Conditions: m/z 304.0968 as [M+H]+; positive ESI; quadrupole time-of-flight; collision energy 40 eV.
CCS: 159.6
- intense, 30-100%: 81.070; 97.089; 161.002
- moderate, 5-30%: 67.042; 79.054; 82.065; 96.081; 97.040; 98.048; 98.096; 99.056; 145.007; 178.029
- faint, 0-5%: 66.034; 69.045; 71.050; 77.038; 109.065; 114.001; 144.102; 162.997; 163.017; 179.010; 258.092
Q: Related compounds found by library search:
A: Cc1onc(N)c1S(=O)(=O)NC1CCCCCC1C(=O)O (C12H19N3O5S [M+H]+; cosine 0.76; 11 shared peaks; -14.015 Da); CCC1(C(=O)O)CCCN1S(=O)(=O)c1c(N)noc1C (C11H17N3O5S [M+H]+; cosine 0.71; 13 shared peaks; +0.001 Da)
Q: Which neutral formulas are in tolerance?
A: C11H17N3O5S (+2.1 ppm), C12H18FN3OS2 (+6.6 ppm), C13H18ClNO5 (+7.2 ppm), C8H19Cl2N5O3 (+10.0 ppm); 52 CHNOPSFCl formulas within 10 ppm
Q: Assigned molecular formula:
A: C11H17N3O5S
Q: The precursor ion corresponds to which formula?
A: C11H18N3O5S+
Q: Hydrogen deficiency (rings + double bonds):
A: 5
Q: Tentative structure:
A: Cc1onc(N)c1S(=O)(=O)N1C(C(=O)O)CCC1(C)C
Q: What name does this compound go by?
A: 1-[(3-amino-5-methyl-1,2-oxazol-4-yl)sulfonyl]-5,5-dimethylpyrrolidine-2-carboxylic acid
